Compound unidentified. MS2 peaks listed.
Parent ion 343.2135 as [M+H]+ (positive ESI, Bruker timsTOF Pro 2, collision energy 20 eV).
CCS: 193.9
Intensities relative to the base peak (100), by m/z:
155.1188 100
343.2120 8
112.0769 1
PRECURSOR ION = C19H27N4O2+
FORMULA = C19H26N4O2
SMILES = CC(C)c1ccc(-c2noc(CN3CCC(CC(N)=O)CC3)n2)cc1
